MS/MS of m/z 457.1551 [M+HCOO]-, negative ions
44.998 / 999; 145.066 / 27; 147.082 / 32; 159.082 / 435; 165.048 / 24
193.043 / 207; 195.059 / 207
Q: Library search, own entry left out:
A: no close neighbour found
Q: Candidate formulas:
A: C22H30Cl2O3 (-0.7 ppm), C24H20F4N2 (+1.5 ppm), C14H24N10OS2 (-1.7 ppm), C23H25ClN2O3 (+3.7 ppm); 77 CHNOPSFCl formulas within 5 ppm
Q: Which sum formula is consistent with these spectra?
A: C23H25ClN2O3
Q: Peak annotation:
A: 195.059 C11H12ClO-, 193.043 C11H10ClO-, 159.082 C11H11O-, 147.082 C10H11O-
Q: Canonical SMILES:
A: CN1C(=O)CCc2cc(C(=O)NCC3(c4ccc(Cl)cc4)CCOCC3)ccc21
Q: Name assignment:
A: N-{[4-(4-chlorophenyl)oxan-4-yl]methyl}-1-methyl-2-oxo-1,2,3,4-tetrahydroquinoline-6-carboxamide
Q: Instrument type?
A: Orbitrap ID-X
Q: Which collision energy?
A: NCE 60%
